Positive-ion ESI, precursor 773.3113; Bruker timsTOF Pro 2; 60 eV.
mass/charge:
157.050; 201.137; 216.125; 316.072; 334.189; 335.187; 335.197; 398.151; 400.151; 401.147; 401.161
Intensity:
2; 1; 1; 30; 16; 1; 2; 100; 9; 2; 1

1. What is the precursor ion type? [2M+Na]+
2. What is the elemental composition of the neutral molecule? C19H25N3O3S
3. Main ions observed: 398.151 C19H25N3NaO3S+
4. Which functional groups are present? amide; sulfone; benzene ring; imidazole
5. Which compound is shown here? 4-{[(1-cyclohexyl-4,5-dimethyl-1H-imidazol-2-yl)sulfonyl]methyl}benzamide
6. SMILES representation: Cc1nc(S(=O)(=O)Cc2ccc(C(N)=O)cc2)n(C2CCCCC2)c1C
